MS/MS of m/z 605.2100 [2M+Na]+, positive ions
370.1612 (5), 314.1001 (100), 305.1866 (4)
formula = C15H17NO5
fragments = 314.1001 C15H17NNaO5+
instrument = Bruker timsTOF Pro 2
collision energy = 20/40/60 eV combined
ccs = 237.2
